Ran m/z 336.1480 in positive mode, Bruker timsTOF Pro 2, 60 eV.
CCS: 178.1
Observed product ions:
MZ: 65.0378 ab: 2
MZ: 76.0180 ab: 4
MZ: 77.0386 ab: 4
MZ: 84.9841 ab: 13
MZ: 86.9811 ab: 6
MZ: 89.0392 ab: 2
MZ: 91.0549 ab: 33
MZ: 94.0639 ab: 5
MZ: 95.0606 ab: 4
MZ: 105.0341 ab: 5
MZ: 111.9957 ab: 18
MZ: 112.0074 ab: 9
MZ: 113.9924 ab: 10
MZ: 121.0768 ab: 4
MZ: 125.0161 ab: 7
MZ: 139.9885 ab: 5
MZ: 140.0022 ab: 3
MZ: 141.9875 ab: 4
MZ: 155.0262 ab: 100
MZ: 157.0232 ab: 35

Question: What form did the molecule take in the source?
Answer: [M+H]+
Question: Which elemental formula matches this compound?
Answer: C17H22ClN3O2
Question: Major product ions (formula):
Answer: 155.0262 C8H8ClO+, 125.0161 C7H6Cl+, 112.0074 C6H5Cl+, 105.0341 C7H5O+, 91.0549 C7H7+
Question: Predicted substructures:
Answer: methoxy; secondary amine; benzene ring; pyrazole; aryl chloride
Question: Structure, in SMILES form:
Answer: N(Cc1ccc(OC)cc1Cl)CC1CCOC1c1cnn(C)c1
